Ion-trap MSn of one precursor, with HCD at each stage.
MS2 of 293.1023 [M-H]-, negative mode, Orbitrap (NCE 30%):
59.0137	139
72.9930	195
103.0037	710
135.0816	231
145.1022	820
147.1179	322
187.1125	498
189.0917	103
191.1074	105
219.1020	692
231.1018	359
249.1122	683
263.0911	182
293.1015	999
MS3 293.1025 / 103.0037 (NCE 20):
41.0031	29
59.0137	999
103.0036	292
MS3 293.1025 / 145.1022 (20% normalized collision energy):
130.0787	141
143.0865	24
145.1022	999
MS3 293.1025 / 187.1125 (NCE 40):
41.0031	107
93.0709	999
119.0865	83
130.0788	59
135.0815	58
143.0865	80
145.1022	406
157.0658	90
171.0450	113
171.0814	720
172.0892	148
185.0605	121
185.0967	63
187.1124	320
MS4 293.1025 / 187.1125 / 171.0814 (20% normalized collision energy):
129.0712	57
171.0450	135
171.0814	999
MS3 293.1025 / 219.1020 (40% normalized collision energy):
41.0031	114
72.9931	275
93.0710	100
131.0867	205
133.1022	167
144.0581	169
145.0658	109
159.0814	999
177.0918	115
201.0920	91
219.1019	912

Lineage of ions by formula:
C15H17O6-, minus C12H14O2 gives C3H3O4-
C15H17O6-, minus C4H4O6 gives C11H13-
C15H17O6-, minus C2H2O5 gives C13H15O-, minus CH4 gives C12H11O-
C15H17O6-, minus C2H2O3 gives C13H15O3-
{"formula": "C15H18O6", "smiles": "CC1=CC23C(COC(=O)C2(O)CO)C(C(=O)O)=CC3C1C", "name": "Pentalenolactone O"}
